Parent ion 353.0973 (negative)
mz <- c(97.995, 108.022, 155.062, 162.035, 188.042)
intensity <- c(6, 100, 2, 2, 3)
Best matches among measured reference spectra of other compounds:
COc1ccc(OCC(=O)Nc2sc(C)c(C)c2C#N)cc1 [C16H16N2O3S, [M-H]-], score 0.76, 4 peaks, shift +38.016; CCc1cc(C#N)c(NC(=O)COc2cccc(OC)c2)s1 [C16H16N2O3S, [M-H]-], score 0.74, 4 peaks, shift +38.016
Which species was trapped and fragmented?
[M-H]-
Which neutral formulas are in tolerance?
C14H21F2O6P (+0.6 ppm), C19H18N2O3S (+2.2 ppm), C12H18F3N4O3P (-6.5 ppm), C12H15FN8O2S (+6.5 ppm); 106 CHNOPSFCl formulas within 10 ppm
Write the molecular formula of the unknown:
C19H18N2O3S
Annotate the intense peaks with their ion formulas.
108.022 C6H4O2-, 97.995 C3H2N2S-
Which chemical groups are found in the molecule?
amide, methoxy, benzene ring, thiazole
Can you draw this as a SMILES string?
COc1ccc(OCC(=O)Nc2ncc(Cc3ccccc3)s2)cc1
Chemical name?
N-(5-benzyl-1,3-thiazol-2-yl)-2-(4-methoxyphenoxy)acetamide
MS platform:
Bruker timsTOF Pro 2
Which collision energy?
60 eV
CCS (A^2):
194.9
